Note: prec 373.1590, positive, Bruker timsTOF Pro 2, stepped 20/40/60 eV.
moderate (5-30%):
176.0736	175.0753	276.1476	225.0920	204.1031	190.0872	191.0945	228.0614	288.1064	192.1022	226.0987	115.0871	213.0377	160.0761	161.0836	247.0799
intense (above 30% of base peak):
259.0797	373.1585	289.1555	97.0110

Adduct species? [M+H]+. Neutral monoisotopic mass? 372.1508. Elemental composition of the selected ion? C20H25N2O3S+. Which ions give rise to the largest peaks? 289.1555 C16H21N2O3+, 259.0797 C15H15O2S+, 97.0110 C5H5S+. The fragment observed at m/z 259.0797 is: C15H15O2S+. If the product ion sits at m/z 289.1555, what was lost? C4H4S. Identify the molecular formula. C20H24N2O3S. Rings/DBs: 10. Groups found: amide, methoxy, tertiary amine, benzene ring, thiophene. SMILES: C=CCNC(=O)CN1CCc2cc(OC)c(OC)cc2C1c1cccs1.
